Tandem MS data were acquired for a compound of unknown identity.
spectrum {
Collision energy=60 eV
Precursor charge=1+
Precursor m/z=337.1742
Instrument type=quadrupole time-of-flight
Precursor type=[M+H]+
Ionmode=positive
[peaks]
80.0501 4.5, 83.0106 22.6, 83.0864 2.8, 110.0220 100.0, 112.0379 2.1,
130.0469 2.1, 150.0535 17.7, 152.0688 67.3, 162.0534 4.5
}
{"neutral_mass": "336.1661", "fragments": "162.0534 C7H7F3N+; 152.0688 C6H9F3N+; 150.0535 C6H7F3N+; 110.0220 C3H3F3N+; 83.0106 C2H2F3+", "formula": "C15H23F3N2O3", "smiles": "O=C(O)CN(C(=O)C1CCN(CC(F)(F)F)C1)C1CCCCC1", "name": "2-{N-cyclohexyl-1-[1-(2,2,2-trifluoroethyl)pyrrolidin-3-yl]formamido}acetic acid"}
